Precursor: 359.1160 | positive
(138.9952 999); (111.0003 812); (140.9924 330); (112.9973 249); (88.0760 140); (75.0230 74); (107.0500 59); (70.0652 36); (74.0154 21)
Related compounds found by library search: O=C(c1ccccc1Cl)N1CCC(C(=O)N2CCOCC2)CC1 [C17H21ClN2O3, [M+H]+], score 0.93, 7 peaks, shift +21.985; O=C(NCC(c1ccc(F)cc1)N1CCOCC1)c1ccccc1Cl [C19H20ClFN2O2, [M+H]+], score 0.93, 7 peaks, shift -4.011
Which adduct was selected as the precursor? [M+H]+
Neutral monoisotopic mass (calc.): 358.1084
Provide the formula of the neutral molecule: C19H19ClN2O3
Top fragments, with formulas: 138.9952 C7H4ClO+, 111.0003 C6H4Cl+, 107.0500 C7H7O+, 88.0760 C4H10NO+, 75.0230 C6H3+, 70.0652 C4H8N+
Proposed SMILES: c1c(Cl)cccc1C(=O)Nc1ccc(CC(=O)N2CCOCC2)cc1
MS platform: Bruker timsTOF Pro 2
Energy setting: 60 eV
Collision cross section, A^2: 196.5
